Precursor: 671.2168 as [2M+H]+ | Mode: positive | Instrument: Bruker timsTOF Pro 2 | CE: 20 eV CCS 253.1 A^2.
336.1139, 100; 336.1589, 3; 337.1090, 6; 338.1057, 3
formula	C14H17N5O3S
precursor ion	C28H35N10O6S2+
